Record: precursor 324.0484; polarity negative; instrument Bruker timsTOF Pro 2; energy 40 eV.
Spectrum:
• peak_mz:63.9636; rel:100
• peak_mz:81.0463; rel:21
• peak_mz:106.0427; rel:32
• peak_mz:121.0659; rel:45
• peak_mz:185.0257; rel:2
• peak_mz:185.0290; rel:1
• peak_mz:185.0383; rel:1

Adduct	[M-H]-
Precursor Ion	C13H14N3O3S2-
Fragments	121.0659 C8H9O-, 63.9636 O2S-
Formula	C13H15N3O3S2
Rdbe	8
Groups	methoxy; aniline nitrogen; benzene ring
Smiles	C=CCNc1nnc(S(=O)(=O)Cc2cccc(OC)c2)s1
